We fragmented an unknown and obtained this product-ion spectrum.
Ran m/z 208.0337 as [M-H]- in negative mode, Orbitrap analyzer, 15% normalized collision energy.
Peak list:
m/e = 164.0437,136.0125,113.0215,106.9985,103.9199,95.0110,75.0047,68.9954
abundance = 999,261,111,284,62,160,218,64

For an [M-H]- ion, the uncharged species has mass 208.0337 + 1.0073 = 209.0410 Da.
Mass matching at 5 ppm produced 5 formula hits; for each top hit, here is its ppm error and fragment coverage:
C6H6F3N3O2 -1.1 ppm, 97%
C7H10F2NO2P -3.6 ppm, 74%
C9H5F2N3O +4.3 ppm, 22%
C8H10ClF2NO -4.4 ppm, 10%
Note: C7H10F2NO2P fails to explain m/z 68.9954, but C6H6F3N3O2 accounts for it as CF3-.
Taking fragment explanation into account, C6H6F3N3O2 ranks highest (-1.1 ppm; RDBE 4).
Annotated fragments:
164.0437 C5H5F3N3-, loss of carbon dioxide (CO2)
136.0125 C3HF3N3-, loss of C3H4O2
68.9954 CF3-, loss of C5H5N3O2
Candidate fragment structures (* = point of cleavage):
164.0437 *c1nnn(CC)c1C(F)(F)F
136.0125 *c1nnn(*)c1C(F)(F)F
68.9954 *C(F)(F)F
Our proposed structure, CCn1nnc(C(=O)O)c1C(F)(F)F, matches the formula C6H6F3N3O2.
